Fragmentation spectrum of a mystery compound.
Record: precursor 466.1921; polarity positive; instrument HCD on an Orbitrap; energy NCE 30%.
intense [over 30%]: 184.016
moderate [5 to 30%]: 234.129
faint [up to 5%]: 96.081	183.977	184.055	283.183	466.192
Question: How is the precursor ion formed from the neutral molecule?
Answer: [M+H]+
Question: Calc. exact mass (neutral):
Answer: 465.1831
Question: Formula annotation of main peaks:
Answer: 234.129 C14H17FNO+; 184.016 C8H7ClNO2+
Question: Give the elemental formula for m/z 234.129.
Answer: C14H17FNO+
Question: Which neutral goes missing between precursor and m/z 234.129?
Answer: C9H13ClN2O3
Question: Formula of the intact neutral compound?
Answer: C23H29ClFN3O4
Question: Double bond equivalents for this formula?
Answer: 10
Question: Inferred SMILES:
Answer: COc1cc(N)c(Cl)cc1C(=O)NC1CCN(CCCOc2ccc(F)cc2)CC1OC
Question: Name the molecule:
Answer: cisapride
